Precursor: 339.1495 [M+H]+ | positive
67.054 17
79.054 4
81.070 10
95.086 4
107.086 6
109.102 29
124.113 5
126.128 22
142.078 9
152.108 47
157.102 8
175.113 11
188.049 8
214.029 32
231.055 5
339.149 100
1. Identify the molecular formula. C15H22N4O3S
2. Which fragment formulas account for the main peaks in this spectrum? 152.108 C9H14NO+; 126.128 C8H16N+; 109.102 C8H13+
3. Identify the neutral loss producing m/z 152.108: C6H9N3O2S
4. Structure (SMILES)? CNS(=O)(=O)c1ccc(NC(=O)N2CCC3CCCCC32)nc1
5. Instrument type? Bruker timsTOF Pro 2
6. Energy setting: 20/40/60 eV combined
7. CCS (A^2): 185.3
